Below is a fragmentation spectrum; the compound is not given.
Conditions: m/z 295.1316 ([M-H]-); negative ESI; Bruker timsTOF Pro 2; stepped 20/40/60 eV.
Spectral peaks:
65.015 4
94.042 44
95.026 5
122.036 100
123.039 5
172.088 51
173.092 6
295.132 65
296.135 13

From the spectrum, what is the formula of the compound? C15H16N6O
Identify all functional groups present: amide, benzene ring, pyrazole
Structure, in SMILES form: Cc1ccccc1-n1nccc1NC(=O)CCc1nnc[nH]1
